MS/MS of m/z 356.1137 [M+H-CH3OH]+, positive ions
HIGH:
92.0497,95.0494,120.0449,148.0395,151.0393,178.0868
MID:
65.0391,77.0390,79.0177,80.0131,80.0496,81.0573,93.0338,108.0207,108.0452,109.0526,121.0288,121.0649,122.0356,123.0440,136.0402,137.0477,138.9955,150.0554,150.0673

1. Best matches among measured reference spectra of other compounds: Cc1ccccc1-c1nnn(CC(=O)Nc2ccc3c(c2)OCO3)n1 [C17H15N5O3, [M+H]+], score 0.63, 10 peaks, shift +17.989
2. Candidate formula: C20H21NO7
3. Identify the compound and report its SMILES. O(C)C(=O)c1ccc(OC)cc1OCC(=O)Nc1ccc2c(c1)OCCCO2
4. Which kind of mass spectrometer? Bruker timsTOF Pro 2
5. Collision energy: 60 eV
6. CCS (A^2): 185.9
